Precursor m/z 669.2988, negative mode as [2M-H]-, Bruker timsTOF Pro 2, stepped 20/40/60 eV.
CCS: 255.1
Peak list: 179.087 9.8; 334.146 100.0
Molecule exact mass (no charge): 335.1533
Molecular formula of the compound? C18H22FNO4
Label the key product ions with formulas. 334.146 C18H21FNO4-
Structure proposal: O=C(O)C1CCN(C(=O)C2(c3cccc(F)c3)CCOCC2)CC1
